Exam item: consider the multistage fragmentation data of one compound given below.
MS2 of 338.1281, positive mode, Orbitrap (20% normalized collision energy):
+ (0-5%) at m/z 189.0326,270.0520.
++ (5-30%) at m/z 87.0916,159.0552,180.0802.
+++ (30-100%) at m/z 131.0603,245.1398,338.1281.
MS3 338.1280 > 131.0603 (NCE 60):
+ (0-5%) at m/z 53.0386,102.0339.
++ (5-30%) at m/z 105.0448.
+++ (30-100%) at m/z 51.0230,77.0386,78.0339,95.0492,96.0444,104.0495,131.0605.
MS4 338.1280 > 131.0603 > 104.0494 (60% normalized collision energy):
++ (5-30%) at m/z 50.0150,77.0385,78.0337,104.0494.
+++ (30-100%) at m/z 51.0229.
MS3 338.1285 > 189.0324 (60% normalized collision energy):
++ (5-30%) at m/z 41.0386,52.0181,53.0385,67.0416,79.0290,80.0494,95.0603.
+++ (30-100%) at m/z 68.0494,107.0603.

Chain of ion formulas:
C14H20N5O3S+ -(C6H13N3O3S)-> C8H7N2+ -(CHN)-> C7H6N+
C14H20N5O3S+ -(C8H11N3)-> C6H9N2O3S+
ADDUCT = [M+H]+
FORMULA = C14H19N5O3S
SMILES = CNS(=O)(=O)N1CCN(C(=O)Cc2c[nH]c3ncccc23)CC1
